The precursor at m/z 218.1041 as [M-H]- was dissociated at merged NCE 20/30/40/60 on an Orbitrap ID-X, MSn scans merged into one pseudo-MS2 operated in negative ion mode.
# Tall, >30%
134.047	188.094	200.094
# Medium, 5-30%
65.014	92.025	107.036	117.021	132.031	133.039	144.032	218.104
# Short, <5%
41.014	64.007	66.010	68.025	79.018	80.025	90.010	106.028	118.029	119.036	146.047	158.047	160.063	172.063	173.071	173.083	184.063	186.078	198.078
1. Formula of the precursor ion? C10H12N5O-
2. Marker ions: 134.047 = deprotonated adenine
3. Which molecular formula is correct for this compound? C10H13N5O
4. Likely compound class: Organoheterocyclic compounds / Imidazopyrimidines
5. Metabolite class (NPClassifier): Alkaloids; Pseudoalkaloids; Purine alkaloids
6. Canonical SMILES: CC(=CCNc1ncnc2nc[nH]c12)CO
7. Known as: trans-Zeatin
